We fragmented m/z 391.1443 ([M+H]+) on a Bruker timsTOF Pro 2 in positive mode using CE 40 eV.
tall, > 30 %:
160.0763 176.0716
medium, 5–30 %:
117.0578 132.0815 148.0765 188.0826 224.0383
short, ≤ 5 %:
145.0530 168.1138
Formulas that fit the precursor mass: C18H22N4O4S (+2.2 ppm), C14H27FO9S (+2.7 ppm), C16H25ClFN4O2P (-4.5 ppm), C15H23ClF4N2O3 (+9.5 ppm); 140 CHNOPSFCl formulas within 10 ppm
Formula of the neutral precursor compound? C18H22N4O4S
Proposed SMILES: CC1(C)C(=O)Nc2ccc(S(=O)(=O)Nc3nnc(CC4CCCC4)o3)cc21
What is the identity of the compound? N-[5-(cyclopentylmethyl)-1,3,4-oxadiazol-2-yl]-3,3-dimethyl-2-oxo-2,3-dihydro-1H-indole-5-sulfonamide
